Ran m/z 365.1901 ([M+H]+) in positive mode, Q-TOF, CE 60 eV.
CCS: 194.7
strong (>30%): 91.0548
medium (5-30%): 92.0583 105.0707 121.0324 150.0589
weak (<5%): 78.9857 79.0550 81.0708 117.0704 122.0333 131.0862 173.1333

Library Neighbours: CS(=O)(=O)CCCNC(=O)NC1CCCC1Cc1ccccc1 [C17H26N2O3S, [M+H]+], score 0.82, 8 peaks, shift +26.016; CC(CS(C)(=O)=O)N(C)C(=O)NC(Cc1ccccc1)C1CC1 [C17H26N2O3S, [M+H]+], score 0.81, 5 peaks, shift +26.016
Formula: C19H28N2O3S
Groups: sulfone; urea; benzene ring
Smiles: O=C(NCc1ccc(C2CCCCC2)cc1)N1CCCS(=O)(=O)CC1
Name: N-[(4-cyclohexylphenyl)methyl]-1,1-dioxo-1lambda6,4-thiazepane-4-carboxamide
